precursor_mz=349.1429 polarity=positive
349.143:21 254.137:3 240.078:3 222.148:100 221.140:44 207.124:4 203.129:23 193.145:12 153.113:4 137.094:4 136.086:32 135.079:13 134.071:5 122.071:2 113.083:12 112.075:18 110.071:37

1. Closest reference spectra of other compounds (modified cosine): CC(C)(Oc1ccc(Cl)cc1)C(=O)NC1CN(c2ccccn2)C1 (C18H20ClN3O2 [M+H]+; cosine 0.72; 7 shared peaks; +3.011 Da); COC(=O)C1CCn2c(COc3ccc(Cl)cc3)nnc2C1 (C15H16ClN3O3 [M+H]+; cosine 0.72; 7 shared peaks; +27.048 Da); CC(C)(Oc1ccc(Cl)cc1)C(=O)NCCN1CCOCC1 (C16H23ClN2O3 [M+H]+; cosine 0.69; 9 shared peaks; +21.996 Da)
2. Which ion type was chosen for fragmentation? [M+H]+
3. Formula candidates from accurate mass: C17H21ClN4O2 (+0.9 ppm), C12H26F2N2O3S2 (+1.0 ppm), C14H21F5O4 (-1.1 ppm), C12H24ClF3N4S (-1.7 ppm); 40 CHNOPSFCl formulas within 5 ppm
4. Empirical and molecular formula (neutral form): C17H21ClN4O2
5. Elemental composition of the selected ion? C17H22ClN4O2+
6. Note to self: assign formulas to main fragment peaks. 222.148 C11H18N4O+; 221.140 C11H17N4O+; 203.129 C11H15N4+; 136.086 C7H10N3+; 110.071 C5H8N3+
7. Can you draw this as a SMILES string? c1cc(NCCNC(=O)C(C)(C)Oc2ccc(Cl)cc2)nnc1C
8. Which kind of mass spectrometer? Orbitrap ID-X
9. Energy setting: NCE 30
